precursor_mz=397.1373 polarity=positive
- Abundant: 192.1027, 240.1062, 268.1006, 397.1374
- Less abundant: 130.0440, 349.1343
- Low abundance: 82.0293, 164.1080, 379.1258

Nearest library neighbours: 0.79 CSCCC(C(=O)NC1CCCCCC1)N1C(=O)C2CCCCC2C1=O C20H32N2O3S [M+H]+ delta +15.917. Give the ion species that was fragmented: [M+H]+. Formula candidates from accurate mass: C17H24N4O3S2 (+2.6 ppm), C9H18ClF5N10 (-6.1 ppm), C14H25F4O6P (-6.2 ppm), C15H21F4N4O2P (-9.6 ppm); 169 CHNOPSFCl formulas within 10 ppm. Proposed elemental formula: C17H24N4O3S2. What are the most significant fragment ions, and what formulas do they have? 349.1343 C16H21N4O3S+; 268.1006 C13H18NO3S+; 240.1062 C12H18NO2S+; 192.1027 C11H14NO2+; 130.0440 C4H8N3S+. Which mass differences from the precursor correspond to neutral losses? CH4S (methanethiol) to 349.1343. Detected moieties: amide, imide, thioether. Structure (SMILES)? CCc1nnc(NC(=O)C(CCSC)N2C(=O)C3CCCCC3C2=O)s1. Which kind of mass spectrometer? Bruker timsTOF Pro 2. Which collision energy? 20/40/60 eV combined. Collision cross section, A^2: 192.8.
